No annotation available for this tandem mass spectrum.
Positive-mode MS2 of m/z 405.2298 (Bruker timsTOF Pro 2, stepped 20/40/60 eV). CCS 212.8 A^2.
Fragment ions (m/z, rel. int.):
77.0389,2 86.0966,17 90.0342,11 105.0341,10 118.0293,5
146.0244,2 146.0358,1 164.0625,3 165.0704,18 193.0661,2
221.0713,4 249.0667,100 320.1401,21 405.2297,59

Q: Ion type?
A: [M+H]+
Q: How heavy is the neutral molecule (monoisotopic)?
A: 404.2212
Q: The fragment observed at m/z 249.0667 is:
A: C15H9N2O2+
Q: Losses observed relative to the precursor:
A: C5H11N (piperidine) to 320.1401
Q: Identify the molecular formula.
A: C24H28N4O2
Q: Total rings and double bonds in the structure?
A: 13
Q: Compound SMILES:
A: CC(C)(CNC(=O)c1ccc(-c2nnc(-c3ccccc3)o2)cc1)N1CCCCC1
Q: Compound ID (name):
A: N-[2-methyl-2-(piperidin-1-yl)propyl]-4-(5-phenyl-1,3,4-oxadiazol-2-yl)benzamide
